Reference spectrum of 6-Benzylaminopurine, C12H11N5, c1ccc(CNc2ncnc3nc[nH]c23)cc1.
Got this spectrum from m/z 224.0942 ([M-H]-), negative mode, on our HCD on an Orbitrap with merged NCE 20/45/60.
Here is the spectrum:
|| peak_mz || relative abundance [%] || Ion ||
|| 66.0093 || 3 ||  ||
|| 79.0172 || 3 ||  ||
|| 106.0281 || 11 ||  ||
|| 117.0203 || 5 || C5HN4- ||
|| 132.0312 || 37 || C5H2N5- ||
|| 133.0389 || 100 || C5H3N5- ||
|| 224.0936 || 98 || C12H10N5- ||
